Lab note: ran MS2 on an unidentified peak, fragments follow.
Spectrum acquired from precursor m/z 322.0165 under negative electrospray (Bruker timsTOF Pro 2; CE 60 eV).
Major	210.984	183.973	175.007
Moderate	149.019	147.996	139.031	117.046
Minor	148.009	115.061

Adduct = [M-H]-
Precursor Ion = C14H10Cl2N3O2-
Formula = C14H11Cl2N3O2
Smiles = O=C1CC(C(=O)Nc2ccc3c(Cl)ccc(Cl)c3n2)CN1
